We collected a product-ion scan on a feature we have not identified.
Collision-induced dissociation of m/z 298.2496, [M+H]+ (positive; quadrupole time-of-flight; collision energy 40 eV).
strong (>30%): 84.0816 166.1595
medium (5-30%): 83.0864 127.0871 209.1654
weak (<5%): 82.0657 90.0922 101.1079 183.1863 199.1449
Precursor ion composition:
C16H32N3O2+
Which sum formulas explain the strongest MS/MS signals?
209.1654 C12H21N2O+, 166.1595 C11H20N+, 127.0871 C6H11N2O+, 101.1079 C5H13N2+, 84.0816 C5H10N+, 83.0864 C6H11+
Based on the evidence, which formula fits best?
C16H31N3O2
Present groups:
alcohol; tertiary amine; urea; piperidine
Structural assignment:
CCC(CO)NC(=O)NC1CCCN(C2CCCCC2)C1
